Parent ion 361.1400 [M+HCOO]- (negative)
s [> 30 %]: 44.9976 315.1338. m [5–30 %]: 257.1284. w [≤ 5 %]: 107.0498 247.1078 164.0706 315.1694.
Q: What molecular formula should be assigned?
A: C17H20N2O4
Q: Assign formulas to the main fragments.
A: 315.1338 C17H19N2O4-, 257.1284 C15H17N2O2-
Q: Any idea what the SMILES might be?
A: Cc1ccccc1OCC(=O)NCCCNC(=O)c1ccco1
Q: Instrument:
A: Orbitrap ID-X
Q: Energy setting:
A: 20% (normalized)
